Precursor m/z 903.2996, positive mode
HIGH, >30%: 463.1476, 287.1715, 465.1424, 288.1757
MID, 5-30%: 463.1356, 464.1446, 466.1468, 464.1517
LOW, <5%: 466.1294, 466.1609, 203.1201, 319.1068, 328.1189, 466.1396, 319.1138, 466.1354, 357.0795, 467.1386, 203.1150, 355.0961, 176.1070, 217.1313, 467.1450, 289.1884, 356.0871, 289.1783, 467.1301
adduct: [2M+Na]+
neutral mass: 440.1537
formula: C21H29ClN2O4S
name: 1-(4-chlorobenzenesulfonyl)-N-[1-(2-methylpropanoyl)piperidin-4-yl]cyclopentane-1-carboxamide
smiles: N(C(=O)C1(S(=O)(=O)c2ccc(Cl)cc2)CCCC1)C1CCN(C(=O)C(C)C)CC1
instrument: Bruker timsTOF Pro 2
collision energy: 60 eV
ccs: 284.3
